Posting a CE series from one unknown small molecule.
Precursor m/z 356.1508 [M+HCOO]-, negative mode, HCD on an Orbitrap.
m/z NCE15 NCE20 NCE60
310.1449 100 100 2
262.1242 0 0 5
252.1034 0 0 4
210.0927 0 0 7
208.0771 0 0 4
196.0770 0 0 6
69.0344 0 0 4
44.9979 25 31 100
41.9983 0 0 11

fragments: 310.1449 C19H20NO3-, 41.9983 CNO-
formula: C19H21NO3
smiles: c1(C(=O)NCC2(O)CCOCC2)ccc(-c2ccccc2)cc1
